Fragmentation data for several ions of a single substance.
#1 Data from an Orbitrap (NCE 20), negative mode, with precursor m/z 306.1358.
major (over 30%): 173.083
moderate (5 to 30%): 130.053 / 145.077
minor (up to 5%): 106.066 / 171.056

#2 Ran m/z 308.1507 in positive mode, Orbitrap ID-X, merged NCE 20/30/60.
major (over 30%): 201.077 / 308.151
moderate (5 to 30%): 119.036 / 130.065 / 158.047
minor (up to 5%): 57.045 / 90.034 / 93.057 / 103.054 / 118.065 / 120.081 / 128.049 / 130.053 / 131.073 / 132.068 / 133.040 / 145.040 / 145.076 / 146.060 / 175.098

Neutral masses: 307.1431 from 306.1358 as [M-H]-, 307.1434 from 308.1507 as [M+H]+.
FORMULA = C17H17N5O
FRAGMENTS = from the [M-H]- precursor, 173.083 C9H9N4-, 130.053 C8H6N2-, 106.066 C7H8N-
SMILES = Cc1cn(-c2ccc(NC(=O)Nc3ccccc3C)cc2)nn1
NAME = DDX3-IN-1
